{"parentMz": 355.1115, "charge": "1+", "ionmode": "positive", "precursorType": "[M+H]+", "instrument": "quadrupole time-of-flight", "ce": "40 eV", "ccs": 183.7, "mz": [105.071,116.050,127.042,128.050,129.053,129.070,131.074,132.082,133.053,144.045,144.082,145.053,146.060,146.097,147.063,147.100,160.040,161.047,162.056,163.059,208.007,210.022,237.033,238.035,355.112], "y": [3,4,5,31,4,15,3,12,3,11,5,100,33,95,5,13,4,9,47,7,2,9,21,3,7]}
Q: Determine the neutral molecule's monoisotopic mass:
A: 354.1038
Q: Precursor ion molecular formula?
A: C19H19N2O3S+
Q: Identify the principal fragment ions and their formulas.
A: 146.097 C10H12N+; 145.053 C9H7NO+; 128.050 C9H6N+
Q: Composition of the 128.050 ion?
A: C9H6N+
Q: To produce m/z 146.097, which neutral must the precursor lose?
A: C9H7NO3S
Q: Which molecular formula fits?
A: C19H18N2O3S
Q: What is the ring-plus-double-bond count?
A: 12
Q: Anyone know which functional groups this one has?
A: sulfonamide; benzene ring; pyridine
Q: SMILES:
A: CC1c2ccccc2CCN1S(=O)(=O)c1ccc2[nH]c(=O)ccc2c1
